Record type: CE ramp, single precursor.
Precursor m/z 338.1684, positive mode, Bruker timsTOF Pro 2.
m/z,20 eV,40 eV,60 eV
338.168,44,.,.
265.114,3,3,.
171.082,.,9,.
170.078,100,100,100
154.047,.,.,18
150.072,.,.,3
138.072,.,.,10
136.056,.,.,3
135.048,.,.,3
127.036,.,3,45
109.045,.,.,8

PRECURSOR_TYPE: [M+H]+
So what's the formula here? C17H21F2N3O2
Proposed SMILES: CN(C)C(C(=O)N1CCN(C2CC2)C(=O)C1)c1c(F)cccc1F
Record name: 1-cyclopropyl-4-[2-(2,6-difluorophenyl)-2-(dimethylamino)acetyl]piperazin-2-one
